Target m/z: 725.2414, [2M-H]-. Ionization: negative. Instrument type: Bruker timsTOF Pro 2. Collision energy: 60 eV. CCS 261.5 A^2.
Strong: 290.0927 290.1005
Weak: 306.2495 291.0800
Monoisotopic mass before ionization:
363.1253
Which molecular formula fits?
C17H21N3O4S
